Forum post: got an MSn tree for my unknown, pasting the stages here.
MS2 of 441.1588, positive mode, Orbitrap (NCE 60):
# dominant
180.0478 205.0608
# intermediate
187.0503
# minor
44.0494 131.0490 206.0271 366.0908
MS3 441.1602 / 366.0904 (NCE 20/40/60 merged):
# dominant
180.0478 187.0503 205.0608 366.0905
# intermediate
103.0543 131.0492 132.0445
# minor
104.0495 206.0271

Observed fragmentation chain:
C22H25N4O4S+, minus C3H9NO gives C19H16N3O3S+
In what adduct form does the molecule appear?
[M+H]+
What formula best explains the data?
C22H24N4O4S
Which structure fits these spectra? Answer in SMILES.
COCCNC(=O)c1c(NC(=O)c2cc(-c3ccccc3O)n[nH]2)sc2c1CCCC2
